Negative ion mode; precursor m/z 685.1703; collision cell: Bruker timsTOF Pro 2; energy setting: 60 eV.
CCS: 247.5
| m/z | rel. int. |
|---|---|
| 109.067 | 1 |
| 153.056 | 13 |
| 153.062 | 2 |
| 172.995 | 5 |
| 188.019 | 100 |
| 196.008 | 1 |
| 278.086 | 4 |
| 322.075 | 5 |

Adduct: [2M-H]-
Formula: C15H18FNO5S
Precursor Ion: C30H35F2N2O10S2-
Smiles: CS(=O)(=O)c1ccc(F)c(NC(=O)CC2(C(=O)O)CCCC2)c1
Name: 1-{[(2-fluoro-5-methanesulfonylphenyl)carbamoyl]methyl}cyclopentane-1-carboxylic acid
